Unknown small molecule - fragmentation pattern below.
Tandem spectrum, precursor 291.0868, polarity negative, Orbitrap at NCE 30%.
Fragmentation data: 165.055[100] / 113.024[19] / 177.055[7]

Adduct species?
[M-H]-
Mass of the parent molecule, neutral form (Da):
292.0947
Key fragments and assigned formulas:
177.055 C10H9O3-, 165.055 C9H9O3-, 113.024 C5H5O3-
Based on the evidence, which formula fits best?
C15H16O6
NPClassifier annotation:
Polyketides > Phloroglucinols
Structural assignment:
CC(=O)c1cc(C)c(O)c(CC2=C(O)C(C)OC2=O)c1O
What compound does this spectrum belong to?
Peniphenone D
In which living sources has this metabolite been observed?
Penicillium dipodomyicola
